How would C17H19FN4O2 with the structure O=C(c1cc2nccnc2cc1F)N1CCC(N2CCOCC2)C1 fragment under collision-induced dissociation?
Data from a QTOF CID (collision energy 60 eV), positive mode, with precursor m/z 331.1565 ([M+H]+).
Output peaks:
100.018=7%
120.025=42%
127.030=4% C8H3N2+
128.095=3% C6H12N2O+
147.036=100% C8H4FN2+
175.031=97% C9H4FN2O+
CCS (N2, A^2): 173.3
